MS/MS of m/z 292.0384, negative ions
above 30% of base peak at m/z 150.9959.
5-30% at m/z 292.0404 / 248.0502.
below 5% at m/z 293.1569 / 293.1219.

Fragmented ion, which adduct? [M-H]-. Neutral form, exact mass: 293.0455. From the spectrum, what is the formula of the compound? C14H12ClNO4. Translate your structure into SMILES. O=C(O)C1CCN(C(=O)c2cc3cccc(Cl)c3o2)C1. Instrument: Bruker timsTOF Pro 2. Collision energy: 20 eV. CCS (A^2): 180.6.
